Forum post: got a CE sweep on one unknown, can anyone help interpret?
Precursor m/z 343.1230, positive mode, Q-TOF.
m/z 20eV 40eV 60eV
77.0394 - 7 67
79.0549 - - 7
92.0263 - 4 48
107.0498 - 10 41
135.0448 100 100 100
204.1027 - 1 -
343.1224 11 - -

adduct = [M+H]+
fragments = 135.0448 C8H7O2+, 107.0498 C7H7O+, 77.0394 C6H5+
formula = C17H18N4O2S
smiles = N1(C(=O)c2ccc(OC)cc2)CCN(c2snc(C)c2C#N)CC1
